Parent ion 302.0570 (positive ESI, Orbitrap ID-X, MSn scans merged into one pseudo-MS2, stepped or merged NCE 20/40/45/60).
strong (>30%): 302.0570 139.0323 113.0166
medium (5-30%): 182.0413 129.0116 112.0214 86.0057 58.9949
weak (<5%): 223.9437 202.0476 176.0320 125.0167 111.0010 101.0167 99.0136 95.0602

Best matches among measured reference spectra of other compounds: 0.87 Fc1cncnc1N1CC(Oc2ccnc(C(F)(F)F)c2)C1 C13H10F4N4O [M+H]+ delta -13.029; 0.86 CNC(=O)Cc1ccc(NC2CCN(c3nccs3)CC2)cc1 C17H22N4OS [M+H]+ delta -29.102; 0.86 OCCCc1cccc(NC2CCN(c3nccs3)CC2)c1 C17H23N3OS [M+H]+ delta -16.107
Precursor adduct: [M+H]+
Computed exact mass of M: 301.0497
Determine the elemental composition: C12H10F3N3OS
MS2 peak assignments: 182.0413 C9H6F2NO+, 139.0323 C6H7N2S+, 113.0166 C4H5N2S+, 112.0214 C5H6NS+, 86.0057 C3H4NS+
What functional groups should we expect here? pyridine, thiazole, trifluoromethyl
In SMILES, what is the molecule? c1(C(F)(F)F)cc(OC2CN(c3nccs3)C2)ccn1
